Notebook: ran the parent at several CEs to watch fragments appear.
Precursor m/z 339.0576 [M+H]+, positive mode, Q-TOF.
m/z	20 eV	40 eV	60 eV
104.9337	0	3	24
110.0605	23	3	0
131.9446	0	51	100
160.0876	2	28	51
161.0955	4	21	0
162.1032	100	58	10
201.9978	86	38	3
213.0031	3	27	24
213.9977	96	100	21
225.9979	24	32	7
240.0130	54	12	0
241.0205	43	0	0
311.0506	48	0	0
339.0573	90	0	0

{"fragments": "240.0130 C9H11BrN3+, 225.9979 C8H9BrN3+, 213.9977 C7H9BrN3+, 213.0031 C8H10BrN2+, 201.9978 C6H9BrN3+, 162.1032 C9H12N3+, 160.0876 C9H10N3+", "formula": "C12H15BrN6O", "smiles": "Cc1nc(C)c(Br)c(N2CC(n3cc(CO)nn3)C2)n1"}
